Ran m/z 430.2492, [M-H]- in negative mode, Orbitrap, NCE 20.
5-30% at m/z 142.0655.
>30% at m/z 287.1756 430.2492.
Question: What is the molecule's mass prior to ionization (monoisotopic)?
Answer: 431.2573
Question: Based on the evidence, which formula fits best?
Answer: C27H33N3O2
Question: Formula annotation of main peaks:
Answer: 287.1756 C17H23N2O2-; 142.0655 C10H8N-
Question: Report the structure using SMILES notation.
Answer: CC(C)CCNC(=O)C1(C)CCc2ccccc2C(=O)N1CCc1c[nH]c2ccccc12
